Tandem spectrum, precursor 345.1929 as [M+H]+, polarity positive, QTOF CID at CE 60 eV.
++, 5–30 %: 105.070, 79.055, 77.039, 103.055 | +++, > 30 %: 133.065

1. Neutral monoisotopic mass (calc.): 344.1848
2. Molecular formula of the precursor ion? C18H25N4O3+
3. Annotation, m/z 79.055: C6H7+
4. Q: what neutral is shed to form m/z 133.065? C9H16N4O2
5. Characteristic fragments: 77.039 = phenyl
6. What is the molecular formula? C18H24N4O3
7. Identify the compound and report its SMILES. CCn1c(C2CC(OC)CN2Cc2ccc3c(c2)CCO3)n[nH]c1=O
